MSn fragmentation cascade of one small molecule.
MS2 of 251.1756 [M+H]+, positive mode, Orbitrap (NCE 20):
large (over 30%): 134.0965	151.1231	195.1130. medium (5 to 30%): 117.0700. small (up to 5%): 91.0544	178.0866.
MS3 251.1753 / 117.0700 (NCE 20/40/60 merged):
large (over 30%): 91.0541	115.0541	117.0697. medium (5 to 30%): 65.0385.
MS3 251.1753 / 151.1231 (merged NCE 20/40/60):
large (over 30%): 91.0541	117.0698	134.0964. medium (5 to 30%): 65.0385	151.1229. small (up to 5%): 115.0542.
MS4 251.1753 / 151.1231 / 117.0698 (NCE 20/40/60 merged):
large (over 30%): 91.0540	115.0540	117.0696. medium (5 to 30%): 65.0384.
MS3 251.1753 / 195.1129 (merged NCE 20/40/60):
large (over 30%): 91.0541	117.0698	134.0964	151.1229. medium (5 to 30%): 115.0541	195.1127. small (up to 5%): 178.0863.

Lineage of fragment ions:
C14H23N2O2+, minus C5H14N2O2 gives C9H9+
C14H23N2O2+, minus C5H8O2 gives C9H15N2+, minus H6N2 gives C9H9+
C14H23N2O2+, minus C4H8 gives C10H15N2O2+
1. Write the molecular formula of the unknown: C14H22N2O2
2. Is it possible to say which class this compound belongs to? Phenethylamines
3. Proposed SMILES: CC(C)(C)OC(=O)NC(CN)Cc1ccccc1
